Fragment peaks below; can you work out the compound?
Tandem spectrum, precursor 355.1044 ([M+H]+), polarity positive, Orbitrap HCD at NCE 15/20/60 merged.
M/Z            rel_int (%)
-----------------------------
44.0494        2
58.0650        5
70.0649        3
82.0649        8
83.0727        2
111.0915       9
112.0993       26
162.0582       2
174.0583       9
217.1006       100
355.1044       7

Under [M+H]+, neutral M equals 355.1044 - 1.0073 = 354.0971 Da.
Elemental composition C12H17F3N4O3S (-0.6 ppm, RDBE 5), picked from 52 formulas within 5 ppm.
What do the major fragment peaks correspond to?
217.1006 C9H17N2O2S+, loss of C3HF3N2O
174.0583 C7H12NO2S+, loss of C5H6F3N3O
112.0993 C6H12N2+, loss of C6H6F3N2O3S
111.0915 C6H11N2+, loss of C6H7F3N2O3S
82.0649 C5H8N+, loss of C7H10F3N3O3S
70.0649 C4H8N+, loss of C8H10F3N3O3S
58.0650 C3H8N+, loss of C9H10F3N3O3S
Candidate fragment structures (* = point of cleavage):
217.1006 *CN1CCCN(S(=O)(=O)C2CC2)CC1
112.0993 *CN1CCCN(*)CC1
111.0915 *CN1CCCN(*)CC1
So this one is 1-(cyclopropanesulfonyl)-4-{[5-(trifluoromethyl)-1,3,4-oxadiazol-2-yl]methyl}-1,4-diazepane, C12H17F3N4O3S, with SMILES O=S(=O)(C1CC1)N1CCCN(Cc2nnc(C(F)(F)F)o2)CC1.
